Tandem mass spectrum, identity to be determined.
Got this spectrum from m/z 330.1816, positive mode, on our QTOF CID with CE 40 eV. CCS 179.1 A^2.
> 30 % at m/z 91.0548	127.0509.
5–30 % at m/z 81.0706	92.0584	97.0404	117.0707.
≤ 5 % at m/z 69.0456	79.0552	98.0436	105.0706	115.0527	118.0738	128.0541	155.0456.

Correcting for [M+H]+, the parent compound comes out at 330.1816 - 1.0073 = 329.1743 Da.
Of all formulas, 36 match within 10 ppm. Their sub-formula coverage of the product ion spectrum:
C11H23N9OS -0.9 ppm, 99%
C18H23N3O3 +1.2 ppm, 98%
C11H20FN9O2 +5.8 ppm, 99%
Result: C18H23N3O3 (+1.2 ppm, RDBE 9). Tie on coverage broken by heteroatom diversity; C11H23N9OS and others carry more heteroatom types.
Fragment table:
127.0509 C5H7N2O2+, loss of C13H17NO
117.0707 C9H9+, loss of C9H15N3O3
97.0404 C4H5N2O+, loss of C14H19NO2
91.0548 C7H7+, loss of C11H17N3O3; benzyl/tropylium
81.0706 C6H9+, loss of C12H15N3O3
Answer: C18H23N3O3, Cc1noc(COCC(=O)NCC2(Cc3ccccc3)CCC2)n1
